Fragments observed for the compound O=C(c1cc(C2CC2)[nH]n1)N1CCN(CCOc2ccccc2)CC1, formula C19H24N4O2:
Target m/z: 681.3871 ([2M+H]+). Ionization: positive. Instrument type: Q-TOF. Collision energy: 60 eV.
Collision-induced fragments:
m [5 to 30%] at m/z 113.106 [C6H13N2+], 134.071 [C7H8N3+], 178.098 [C9H12N3O+], 204.114 [C11H14N3O+], 207.141, 207.149 [C12H19N2O+], 247.148, 247.156 [C13H19N4O+], 247.184.
s [over 30%] at m/z 135.055 [C7H7N2O+], 298.155 [C17H20N3O2+], 341.199 [C19H25N4O2+].
Collision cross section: 270.4
